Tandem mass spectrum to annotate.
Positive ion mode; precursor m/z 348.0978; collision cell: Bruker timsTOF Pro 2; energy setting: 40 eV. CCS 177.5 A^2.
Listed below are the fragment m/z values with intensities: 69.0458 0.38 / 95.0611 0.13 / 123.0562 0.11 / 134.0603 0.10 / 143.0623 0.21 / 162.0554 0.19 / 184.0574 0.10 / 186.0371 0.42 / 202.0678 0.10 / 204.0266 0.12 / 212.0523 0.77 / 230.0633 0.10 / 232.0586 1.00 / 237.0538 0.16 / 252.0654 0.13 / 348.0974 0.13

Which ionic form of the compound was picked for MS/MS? [M+H]+
Q: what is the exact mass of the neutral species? 347.0893
What's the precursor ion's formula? C14H14F4N3O3+
What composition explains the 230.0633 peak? C10H10F2NO3+
Formula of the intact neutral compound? C14H13F4N3O3
Equivalents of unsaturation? 8
Any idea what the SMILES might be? CC(C(=O)Nc1ccc(OC(F)F)cc1OC(F)F)n1ccnc1
